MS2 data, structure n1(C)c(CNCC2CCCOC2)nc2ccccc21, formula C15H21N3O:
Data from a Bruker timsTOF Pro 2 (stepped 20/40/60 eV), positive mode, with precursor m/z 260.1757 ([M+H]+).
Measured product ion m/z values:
77.039[3] "C6H5+"
92.050[10]
103.042[4]
128.050[4] "C9H6N+"
128.108[2] "C7H14NO+"
133.077[54] "C8H9N2+"
145.077[100] "C9H9N2+"
260.176[58] "C15H22N3O+"
Ion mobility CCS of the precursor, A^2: 158.3
